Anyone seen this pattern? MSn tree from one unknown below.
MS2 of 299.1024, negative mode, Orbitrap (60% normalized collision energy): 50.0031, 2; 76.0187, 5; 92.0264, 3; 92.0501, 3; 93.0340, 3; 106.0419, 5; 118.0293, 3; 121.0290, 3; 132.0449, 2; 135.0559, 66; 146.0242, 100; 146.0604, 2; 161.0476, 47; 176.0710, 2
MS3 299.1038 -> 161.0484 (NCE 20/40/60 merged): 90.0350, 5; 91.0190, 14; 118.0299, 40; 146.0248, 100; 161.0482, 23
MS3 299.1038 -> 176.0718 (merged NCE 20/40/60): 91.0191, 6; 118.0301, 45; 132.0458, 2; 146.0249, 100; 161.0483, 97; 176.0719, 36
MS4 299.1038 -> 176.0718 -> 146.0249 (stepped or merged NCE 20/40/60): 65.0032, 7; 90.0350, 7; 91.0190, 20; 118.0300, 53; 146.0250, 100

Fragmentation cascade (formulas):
C16H15N2O4- -(C7H8NO2)-> C9H7NO2-
C16H15N2O4- -(C6H5NO2)-> C10H10NO2- -(C2H6)-> C8H4NO2-
Adduct: [M-H]-
Formula: C16H16N2O4
Smiles: O=C(c1ccc(C(=O)O)cn1)N(C)Cc1cccc(OC)c1
